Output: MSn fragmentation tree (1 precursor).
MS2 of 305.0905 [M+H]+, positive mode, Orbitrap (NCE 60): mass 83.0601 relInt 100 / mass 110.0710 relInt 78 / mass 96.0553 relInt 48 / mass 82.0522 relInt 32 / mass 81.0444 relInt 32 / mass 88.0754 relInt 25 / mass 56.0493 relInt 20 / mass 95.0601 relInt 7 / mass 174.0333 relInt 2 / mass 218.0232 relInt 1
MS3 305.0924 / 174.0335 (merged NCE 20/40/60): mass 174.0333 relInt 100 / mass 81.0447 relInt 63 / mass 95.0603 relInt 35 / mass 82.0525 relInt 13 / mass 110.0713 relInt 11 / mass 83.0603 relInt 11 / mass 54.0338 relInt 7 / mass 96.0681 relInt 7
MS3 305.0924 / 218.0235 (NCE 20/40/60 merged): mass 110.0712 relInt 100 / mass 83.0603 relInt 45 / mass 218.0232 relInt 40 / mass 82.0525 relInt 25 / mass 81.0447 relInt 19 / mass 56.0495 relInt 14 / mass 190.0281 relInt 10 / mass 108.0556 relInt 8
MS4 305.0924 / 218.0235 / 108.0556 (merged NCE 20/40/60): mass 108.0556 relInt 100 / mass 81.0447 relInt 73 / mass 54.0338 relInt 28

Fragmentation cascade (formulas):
C10H17N4O5S+, minus C5H9NO3 gives C5H8N3O2S+
C10H17N4O5S+, minus C4H9NO gives C6H8N3O4S+, minus CH2O4S gives C5H6N3+
- Best-fit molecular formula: C10H16N4O5S
- Any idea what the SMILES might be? Cn1nccc1C(NS(=O)(=O)N1CCOCC1)C(=O)O
